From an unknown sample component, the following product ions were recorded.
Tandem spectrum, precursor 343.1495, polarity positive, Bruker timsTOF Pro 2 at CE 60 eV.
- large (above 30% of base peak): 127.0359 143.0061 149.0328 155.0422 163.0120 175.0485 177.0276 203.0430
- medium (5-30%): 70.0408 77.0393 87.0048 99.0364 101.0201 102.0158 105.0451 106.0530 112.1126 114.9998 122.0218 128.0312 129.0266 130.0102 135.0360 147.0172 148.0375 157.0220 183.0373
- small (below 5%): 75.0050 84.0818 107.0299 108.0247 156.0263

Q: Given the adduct [M+H]+, what is the neutral mass? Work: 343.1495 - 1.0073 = 342.1422 Da.
There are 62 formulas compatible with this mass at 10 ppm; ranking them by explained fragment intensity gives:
C14H17F3N6O +1.8 ppm, 100%
C12H22F3N4O2P -3.0 ppm, 96%
C16H18N6O3 -5.3 ppm, 96%
C10H24FN6O2PS +5.6 ppm, 94%
C11H18F4N6O2 -1.5 ppm, 93%
Going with C14H17F3N6O here - most fragments fit it, +1.8 ppm off, RDBE 8.
The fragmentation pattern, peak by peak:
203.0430 C8H6F3N2O+, loss of C6H12N4
183.0373 C8H5F2N2O+, loss of C6H13FN4
177.0276 C6H4F3N2O+, loss of C8H14N4
175.0485 C7H6F3N2+, loss of C7H12N4O
163.0120 C5H2F3N2O+, loss of C9H16N4
149.0328 C5H4F3N2+, loss of C9H14N4O
147.0172 C5H2F3N2+, loss of C9H16N4O
143.0061 C5HF2N2O+, loss of C9H17FN4
105.0451 C6H5N2+, loss of C8H13F3N4O
Structure: CC(NC(=O)c1cc(C(F)(F)F)nn1C1CC1)C(C)n1cncn1 (C14H17F3N6O).
